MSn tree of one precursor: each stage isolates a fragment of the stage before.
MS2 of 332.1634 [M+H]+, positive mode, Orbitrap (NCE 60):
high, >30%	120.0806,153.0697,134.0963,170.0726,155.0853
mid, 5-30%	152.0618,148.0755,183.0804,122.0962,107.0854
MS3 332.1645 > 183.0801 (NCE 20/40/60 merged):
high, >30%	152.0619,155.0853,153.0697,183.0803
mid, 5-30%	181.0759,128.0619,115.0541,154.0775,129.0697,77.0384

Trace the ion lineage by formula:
C22H22NO2+ -(C9H11NO)-> C13H11O+
- So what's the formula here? C22H21NO2
- Propose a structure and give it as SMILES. Cc1cccc(NC(=O)COc2ccc(-c3ccccc3)cc2)c1C
- Name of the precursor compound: N-(2,3-dimethylphenyl)-2-(4-phenylphenoxy)acetamide
